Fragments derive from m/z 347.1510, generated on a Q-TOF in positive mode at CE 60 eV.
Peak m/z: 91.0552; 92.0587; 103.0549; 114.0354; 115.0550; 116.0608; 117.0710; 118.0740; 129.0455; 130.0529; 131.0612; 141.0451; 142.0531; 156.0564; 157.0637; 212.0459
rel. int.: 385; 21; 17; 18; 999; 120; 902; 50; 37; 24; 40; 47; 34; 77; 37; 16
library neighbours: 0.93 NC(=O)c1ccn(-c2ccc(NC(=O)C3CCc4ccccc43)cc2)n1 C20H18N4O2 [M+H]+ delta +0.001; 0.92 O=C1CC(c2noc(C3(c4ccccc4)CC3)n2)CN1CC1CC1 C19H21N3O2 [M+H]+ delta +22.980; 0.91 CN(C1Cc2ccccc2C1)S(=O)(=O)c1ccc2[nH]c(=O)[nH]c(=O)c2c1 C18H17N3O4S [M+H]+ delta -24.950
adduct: [M+H]+
neutral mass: 346.1430
formula: C20H18N4O2
precursor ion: C20H19N4O2+
fragments: 156.0564 C9H6N3+; 141.0451 C9H5N2+; 117.0710 C9H9+; 115.0550 C9H7+; 91.0552 C7H7+
smiles: NC(=O)c1ccn(-c2ccc(NC(=O)C3(c4ccccc4)CC3)cc2)n1
